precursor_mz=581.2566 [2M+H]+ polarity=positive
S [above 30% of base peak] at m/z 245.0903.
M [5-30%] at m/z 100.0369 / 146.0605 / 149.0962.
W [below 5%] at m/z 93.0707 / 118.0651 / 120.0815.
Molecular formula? C13H17F3N2O2. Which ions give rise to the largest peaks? 149.0962 C10H13O+; 146.0605 C9H8NO+; 100.0369 C2H5F3N+. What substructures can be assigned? urea; benzene ring; trifluoromethyl. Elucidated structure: CCOCc1ccc(CNC(=O)NCC(F)(F)F)cc1. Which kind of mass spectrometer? Bruker timsTOF Pro 2. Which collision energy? 40 eV. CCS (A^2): 223.1.
